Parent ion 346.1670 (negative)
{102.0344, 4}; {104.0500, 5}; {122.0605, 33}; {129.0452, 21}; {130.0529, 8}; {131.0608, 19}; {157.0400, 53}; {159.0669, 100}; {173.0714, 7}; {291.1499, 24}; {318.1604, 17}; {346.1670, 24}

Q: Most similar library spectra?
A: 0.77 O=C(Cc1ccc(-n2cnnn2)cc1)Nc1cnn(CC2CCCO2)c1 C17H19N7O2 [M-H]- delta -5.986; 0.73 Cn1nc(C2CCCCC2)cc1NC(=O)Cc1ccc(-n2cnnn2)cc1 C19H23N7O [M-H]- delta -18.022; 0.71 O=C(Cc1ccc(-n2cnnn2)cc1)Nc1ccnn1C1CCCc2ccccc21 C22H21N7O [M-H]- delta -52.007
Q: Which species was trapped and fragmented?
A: [M-H]-
Q: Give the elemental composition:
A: C20H21N5O
Q: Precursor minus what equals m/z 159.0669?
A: C12H13NO
Q: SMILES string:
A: CC1(c2ccccc2)CC(NC(=O)Cc2ccc(-n3cnnn3)cc2)C1
Q: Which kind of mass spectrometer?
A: Orbitrap ID-X
Q: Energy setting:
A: merged NCE 15/20/60
